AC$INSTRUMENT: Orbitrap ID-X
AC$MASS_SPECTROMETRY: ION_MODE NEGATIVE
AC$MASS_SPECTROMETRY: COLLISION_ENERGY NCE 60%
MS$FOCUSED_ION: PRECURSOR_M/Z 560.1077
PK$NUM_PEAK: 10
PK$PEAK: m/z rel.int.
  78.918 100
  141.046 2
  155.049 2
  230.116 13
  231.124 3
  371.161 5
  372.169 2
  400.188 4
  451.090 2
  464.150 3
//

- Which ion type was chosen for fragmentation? [M-H]-
- So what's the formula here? C23H28BrN7O3S
- Main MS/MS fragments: 464.150 C22H22N7O3S-; 78.918 Br-
- Which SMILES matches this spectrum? CNS(=O)(=O)c1ccccc1Nc1nc(Nc2ccc(N3CCN(C)CC3)cc2OC)ncc1Br
- Identify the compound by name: ALK inhibitor 1
